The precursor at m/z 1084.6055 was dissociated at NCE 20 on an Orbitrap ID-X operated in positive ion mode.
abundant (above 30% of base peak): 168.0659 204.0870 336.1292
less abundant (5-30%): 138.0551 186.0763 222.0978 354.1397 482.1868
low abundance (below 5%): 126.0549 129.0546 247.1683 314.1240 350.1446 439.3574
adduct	[M+H]+
formula	C55H89NO20
precursor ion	C55H90NO20+
class	Prenol lipids / Terpene glycosides
groups	ester; amide; alcohol; glycoside
smiles	CC(=O)NC1C(OC2CCC3(C)C(CCC4(C)C3CC=C3C5CC(C)(C)CCC5(C(=O)OC5OCC(O)C(O)C5O)CCC34C)C2(C)C)OC(COC2OC(C)C(O)C(OC3OC(C)C(O)C(O)C3O)C2O)C(O)C1O
